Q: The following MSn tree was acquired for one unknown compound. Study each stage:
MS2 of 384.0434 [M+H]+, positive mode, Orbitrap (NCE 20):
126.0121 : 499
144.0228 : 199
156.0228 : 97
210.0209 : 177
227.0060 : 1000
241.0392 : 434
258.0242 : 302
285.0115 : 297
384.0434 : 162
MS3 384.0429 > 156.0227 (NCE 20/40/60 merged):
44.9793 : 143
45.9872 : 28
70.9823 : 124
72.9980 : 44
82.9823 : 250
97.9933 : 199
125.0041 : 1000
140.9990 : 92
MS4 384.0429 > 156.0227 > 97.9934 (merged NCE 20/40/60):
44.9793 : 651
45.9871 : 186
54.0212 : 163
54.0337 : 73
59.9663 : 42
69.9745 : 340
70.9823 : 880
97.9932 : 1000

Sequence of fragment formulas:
C13H14N5O5S2+ -(C8H8N2O4S)-> C5H6N3OS+ -(C2H4NO)-> C3H2N2S+
- Which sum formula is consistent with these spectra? C13H13N5O5S2
- So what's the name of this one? ceftizoxime
- Best-matching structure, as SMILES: OC(=O)C1=CCSC2C(NC(=O)C(=NOC)c3csc(N)n3)C(=O)N12
